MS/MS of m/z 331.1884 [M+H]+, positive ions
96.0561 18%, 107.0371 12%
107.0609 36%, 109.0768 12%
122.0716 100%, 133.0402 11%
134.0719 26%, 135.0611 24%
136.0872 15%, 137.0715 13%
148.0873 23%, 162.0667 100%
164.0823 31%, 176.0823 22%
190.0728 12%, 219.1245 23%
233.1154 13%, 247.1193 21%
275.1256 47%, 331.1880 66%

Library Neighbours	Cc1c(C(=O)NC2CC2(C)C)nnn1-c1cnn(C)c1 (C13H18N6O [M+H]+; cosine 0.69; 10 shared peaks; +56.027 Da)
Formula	C16H22N6O2
Fragments	275.1256 C12H15N6O2+, 247.1193 C12H15N4O2+, 233.1154 C10H13N6O+, 219.1245 C11H15N4O+, 190.0728 C8H8N5O+, 176.0823 C9H10N3O+, 107.0371 C4H3N4+
Smiles	Cc1c(C(=O)N2CCOCC2CC2CC2)nnn1-c1cnn(C)c1
Instrument	Bruker timsTOF Pro 2
Collision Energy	20/40/60 eV combined
Ccs	262.0
